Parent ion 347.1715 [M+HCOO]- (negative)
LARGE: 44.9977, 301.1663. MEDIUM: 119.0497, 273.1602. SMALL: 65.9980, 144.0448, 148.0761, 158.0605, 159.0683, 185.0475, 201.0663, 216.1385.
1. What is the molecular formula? C16H22N4O2
2. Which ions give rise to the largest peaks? 301.1663 C16H21N4O2-; 119.0497 C8H7O-
3. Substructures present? amide; phenol; benzene ring
4. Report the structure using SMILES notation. CC(C)(C)n1cc(C(=O)N(C)C(C)c2cccc(O)c2)nn1
5. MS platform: Orbitrap ID-X
6. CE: merged NCE 15/20/60
